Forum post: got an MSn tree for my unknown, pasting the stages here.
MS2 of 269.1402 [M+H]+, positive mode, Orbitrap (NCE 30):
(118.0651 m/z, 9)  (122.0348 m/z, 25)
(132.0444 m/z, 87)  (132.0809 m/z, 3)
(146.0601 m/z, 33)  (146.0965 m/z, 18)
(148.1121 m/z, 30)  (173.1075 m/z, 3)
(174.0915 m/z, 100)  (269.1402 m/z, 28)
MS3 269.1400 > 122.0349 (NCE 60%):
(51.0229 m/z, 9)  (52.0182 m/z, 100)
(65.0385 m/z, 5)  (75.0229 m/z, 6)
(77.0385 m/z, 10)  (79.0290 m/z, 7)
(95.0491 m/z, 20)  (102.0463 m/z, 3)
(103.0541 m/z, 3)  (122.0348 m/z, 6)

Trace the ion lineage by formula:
C15H17N4O+ -(C10H13N)-> C5H4N3O+
- Write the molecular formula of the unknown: C15H16N4O
- Structure, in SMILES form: O=C(Nc1cccnn1)N1CCCCc2ccccc21
